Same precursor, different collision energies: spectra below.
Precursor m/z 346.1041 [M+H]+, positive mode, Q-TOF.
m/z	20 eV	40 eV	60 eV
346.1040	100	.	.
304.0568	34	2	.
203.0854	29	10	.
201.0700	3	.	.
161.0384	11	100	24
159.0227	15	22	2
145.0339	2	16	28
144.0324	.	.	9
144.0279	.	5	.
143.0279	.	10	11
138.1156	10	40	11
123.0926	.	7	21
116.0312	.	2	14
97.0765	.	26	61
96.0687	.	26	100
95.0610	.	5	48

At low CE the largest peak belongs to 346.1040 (C14H18F2N3O3S+); by high CE, 96.0687 (C5H8N2+) is largest.
Give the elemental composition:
C14H17F2N3O3S
Please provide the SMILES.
Cc1nn(C(C)C)c(C)c1S(=O)(=O)Nc1c(O)cc(F)cc1F
